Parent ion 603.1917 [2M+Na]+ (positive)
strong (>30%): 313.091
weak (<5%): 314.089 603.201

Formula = C13H14N4O4
Instrument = Bruker timsTOF Pro 2
Collision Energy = 20 eV
Ccs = 224.5
